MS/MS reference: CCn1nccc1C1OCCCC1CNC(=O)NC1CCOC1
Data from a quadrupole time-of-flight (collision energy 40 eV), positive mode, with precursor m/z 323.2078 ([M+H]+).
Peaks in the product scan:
tall (30-100%): 181.134
medium (5-30%): 236.141, 193.134, 163.123, 149.108, 147.093, 135.092, 109.077
